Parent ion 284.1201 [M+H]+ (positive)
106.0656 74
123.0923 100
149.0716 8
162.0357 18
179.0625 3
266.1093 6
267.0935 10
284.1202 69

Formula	C16H14FN3O
Groups	amide; benzene ring; pyridine; indole; aryl fluoride
Smiles	CC(NC(=O)c1cc2c(F)cccc2[nH]1)c1ccccn1
Name	4-fluoro-N-[1-(pyridin-2-yl)ethyl]-1H-indole-2-carboxamide
Instrument	Bruker timsTOF Pro 2
Collision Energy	20 eV
Ccs	166.8
